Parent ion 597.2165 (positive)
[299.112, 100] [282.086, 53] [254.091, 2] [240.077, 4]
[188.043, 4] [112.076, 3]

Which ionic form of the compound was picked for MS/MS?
[2M+H]+
Provide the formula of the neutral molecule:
C13H13F3N4O
What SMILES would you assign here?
C(#N)c1nc(NC2CCC(=O)NC2C)ccc1C(F)(F)F
Which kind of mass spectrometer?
Bruker timsTOF Pro 2
Collision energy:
20/40/60 eV combined
Collision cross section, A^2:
219.1
